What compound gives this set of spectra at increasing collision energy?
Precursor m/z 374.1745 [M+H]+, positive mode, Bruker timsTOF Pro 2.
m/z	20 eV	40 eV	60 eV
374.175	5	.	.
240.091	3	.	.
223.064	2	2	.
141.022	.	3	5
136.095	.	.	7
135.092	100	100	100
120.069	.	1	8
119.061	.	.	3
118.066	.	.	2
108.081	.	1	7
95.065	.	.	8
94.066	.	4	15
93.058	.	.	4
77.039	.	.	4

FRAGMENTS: 135.092 C8H11N2+, 94.066 C6H8N+
FORMULA: C19H24ClN5O
SMILES: Cn1cc2c(n1)CCCC2NC(=O)C1CCN(c2ccc(Cl)cn2)CC1
